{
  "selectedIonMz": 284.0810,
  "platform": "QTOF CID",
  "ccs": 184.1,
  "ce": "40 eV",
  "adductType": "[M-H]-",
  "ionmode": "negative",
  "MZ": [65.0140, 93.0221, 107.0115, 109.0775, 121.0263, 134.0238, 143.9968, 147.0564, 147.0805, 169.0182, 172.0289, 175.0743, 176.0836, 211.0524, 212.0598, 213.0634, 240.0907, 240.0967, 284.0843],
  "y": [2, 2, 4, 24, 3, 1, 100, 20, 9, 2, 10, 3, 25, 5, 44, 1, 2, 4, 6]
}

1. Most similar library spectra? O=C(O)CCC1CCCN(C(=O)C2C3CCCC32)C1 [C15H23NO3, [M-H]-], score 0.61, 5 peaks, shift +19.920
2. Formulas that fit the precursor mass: C12H16ClN3O3 (+0.9 ppm), C11H16N3O4P (+1.5 ppm), C10H21ClNO4P (-4.9 ppm), C8H9F2N9O (-5.4 ppm), C10H15ClF3N3O (+9.5 ppm); 29 CHNOPSFCl formulas within 10 ppm
3. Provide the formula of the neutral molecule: C12H16ClN3O3
4. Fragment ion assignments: 212.0598 C9H11ClN3O-; 176.0836 C9H10N3O-; 172.0289 C6H7ClN3O-; 147.0564 C8H7N2O-; 143.9968 C4H3ClN3O-
5. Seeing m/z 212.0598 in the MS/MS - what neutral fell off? C3H4O2
6. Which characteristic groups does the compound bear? carboxylic acid; piperidine; pyrimidine; aryl chloride
7. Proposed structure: c1(N2CCC(C(=O)O)CC2)ncc(Cl)c(OCC)n1
8. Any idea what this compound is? 1-(5-chloro-4-ethoxypyrimidin-2-yl)piperidine-4-carboxylic acid
